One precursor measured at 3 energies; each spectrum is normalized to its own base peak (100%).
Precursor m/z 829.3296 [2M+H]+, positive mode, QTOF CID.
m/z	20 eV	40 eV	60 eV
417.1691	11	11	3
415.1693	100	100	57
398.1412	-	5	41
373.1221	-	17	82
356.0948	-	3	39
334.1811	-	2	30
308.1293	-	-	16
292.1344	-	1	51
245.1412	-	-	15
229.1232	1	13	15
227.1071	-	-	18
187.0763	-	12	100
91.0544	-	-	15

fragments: 356.0948 C19H18NO4S+; 334.1811 C22H24NO2+; 292.1344 C19H18NO2+; 229.1232 C15H17O2+; 227.1071 C15H15O2+; 187.0763 C12H11O2+; 91.0544 C7H7+
formula: C22H26N2O4S
smiles: CC(C)c1ccc2c(c1)C1(CCO2)CC1C(=O)NCc1ccc(S(N)(=O)=O)cc1
